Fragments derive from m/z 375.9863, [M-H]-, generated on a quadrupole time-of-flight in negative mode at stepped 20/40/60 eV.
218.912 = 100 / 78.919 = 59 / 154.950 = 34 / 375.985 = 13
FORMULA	C13H16BrNO5S
FRAGMENTS	218.912 C6H4BrO2S-, 154.950 C6H4Br-, 78.919 Br-
DIAGNOSTIC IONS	78.919 = bromide
SMILES	COCC1(C(=O)O)CCCN1S(=O)(=O)c1ccc(Br)cc1
